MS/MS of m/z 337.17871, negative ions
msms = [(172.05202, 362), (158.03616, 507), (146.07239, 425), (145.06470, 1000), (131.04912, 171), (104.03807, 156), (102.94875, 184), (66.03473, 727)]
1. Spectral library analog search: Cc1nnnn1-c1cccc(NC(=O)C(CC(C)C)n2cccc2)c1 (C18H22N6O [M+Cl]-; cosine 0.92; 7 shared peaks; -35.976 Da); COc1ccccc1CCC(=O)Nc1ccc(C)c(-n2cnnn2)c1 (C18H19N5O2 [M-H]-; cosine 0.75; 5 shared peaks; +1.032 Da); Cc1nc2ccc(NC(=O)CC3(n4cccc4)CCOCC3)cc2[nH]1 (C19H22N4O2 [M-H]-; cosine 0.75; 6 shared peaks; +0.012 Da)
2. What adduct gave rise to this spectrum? [M-H]-
3. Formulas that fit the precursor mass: C16H31ClO5 (0.0 ppm), C15H31FN2OS2 (-0.6 ppm), C18H22N6O (+1.4 ppm); 19 CHNOPSFCl formulas within 5 ppm
4. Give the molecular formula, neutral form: C18H22N6O
5. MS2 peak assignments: 172.05202 C9H6N3O-, 146.07239 C8H8N3-, 145.06470 C8H7N3-, 104.03807 C6H4N2-, 66.03473 C4H4N-
6. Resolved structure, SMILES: N#Cc1ccnc(OCC2CCCN(Cc3nnc4n3CCC4)C2)c1
7. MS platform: Orbitrap ID-X
8. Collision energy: 60% (normalized)
